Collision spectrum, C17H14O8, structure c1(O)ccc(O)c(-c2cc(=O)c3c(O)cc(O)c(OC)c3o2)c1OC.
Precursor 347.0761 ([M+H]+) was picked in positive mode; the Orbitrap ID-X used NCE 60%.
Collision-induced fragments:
[
94.0412 (8) [C6H6O+]
139.0025 (11)
150.0310 (77) [C8H6O3+]
151.0389 (12) [C8H7O3+]
153.0182 (13) [C7H5O4+]
154.0259 (10)
155.0339 (13)
165.0181 (8) [C8H5O4+]
169.0131 (76)
181.0133 (19)
183.0287 (13)
185.0079 (12)
194.0208 (18) [C9H6O5+]
233.0443 (9)
261.0392 (17)
286.0473 (24) [C15H10O6+]
289.0344 (100) [C14H9O7+]
314.0421 (49) [C16H10O7+]
317.0290 (37) [C15H9O8+]
331.0445 (11) [C16H11O8+]
]
